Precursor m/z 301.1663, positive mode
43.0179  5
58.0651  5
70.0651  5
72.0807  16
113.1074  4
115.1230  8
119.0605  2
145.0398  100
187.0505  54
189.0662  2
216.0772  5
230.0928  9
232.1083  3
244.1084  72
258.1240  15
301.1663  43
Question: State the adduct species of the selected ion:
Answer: [M+H]+
Question: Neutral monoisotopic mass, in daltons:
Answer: 300.1586
Question: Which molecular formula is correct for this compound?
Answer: C16H20N4O2
Question: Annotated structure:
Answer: Cc1onc(-c2cccnc2)c1C(=O)N1CCCN(C)CC1
Question: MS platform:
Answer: Orbitrap ID-X
Question: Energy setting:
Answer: 30% (normalized)
